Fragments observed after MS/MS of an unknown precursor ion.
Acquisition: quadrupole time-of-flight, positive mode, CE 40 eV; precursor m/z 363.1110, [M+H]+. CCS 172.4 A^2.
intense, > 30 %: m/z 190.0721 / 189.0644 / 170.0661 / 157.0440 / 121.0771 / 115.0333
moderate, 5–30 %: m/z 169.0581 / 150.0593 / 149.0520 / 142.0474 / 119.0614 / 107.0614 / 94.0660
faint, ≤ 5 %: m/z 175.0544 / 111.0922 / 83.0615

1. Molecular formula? C14H17F3N4O2S
2. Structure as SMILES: CCn1cc(S(=O)(=O)Nc2ccccc2NCC(F)(F)F)nc1C
